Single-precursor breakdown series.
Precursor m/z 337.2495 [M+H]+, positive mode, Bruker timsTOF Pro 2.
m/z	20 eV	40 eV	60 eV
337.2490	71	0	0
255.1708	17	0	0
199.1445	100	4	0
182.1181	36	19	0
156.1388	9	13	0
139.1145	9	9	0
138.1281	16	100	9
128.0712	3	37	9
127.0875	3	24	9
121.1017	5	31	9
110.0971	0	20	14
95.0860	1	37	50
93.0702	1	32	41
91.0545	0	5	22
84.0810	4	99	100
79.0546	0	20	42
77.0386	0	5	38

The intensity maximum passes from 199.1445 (C10H19N2O2+) at low energy to 84.0810 (C5H10N+) at high energy.
Q: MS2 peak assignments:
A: 255.1708 C13H23N2O3+; 199.1445 C10H19N2O2+; 182.1181 C10H16NO2+; 156.1388 C9H18NO+; 138.1281 C9H16N+; 128.0712 C6H10NO2+; 127.0875 C6H11N2O+; 121.1017 C9H13+
Q: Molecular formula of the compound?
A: C19H32N2O3
Q: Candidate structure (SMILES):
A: O=C(NC1CCOC2(CCCC2)C1)N1CCC(OC2CCC2)CC1
